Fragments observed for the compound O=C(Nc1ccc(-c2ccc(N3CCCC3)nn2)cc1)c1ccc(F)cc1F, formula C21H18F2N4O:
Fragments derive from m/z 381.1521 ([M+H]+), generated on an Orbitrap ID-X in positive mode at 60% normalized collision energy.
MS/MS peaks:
  [70.065, 12]
  [95.049, 5]
  [141.014, 100]
  [146.060, 19]
  [171.054, 4]
  [173.071, 33]
  [200.082, 3]
  [214.133, 3]
  [240.137, 12]
  [242.129, 12]
  [285.084, 14]
  [310.079, 4]
  [312.094, 5]
  [326.110, 7]
  [339.106, 8]
  [381.152, 31]
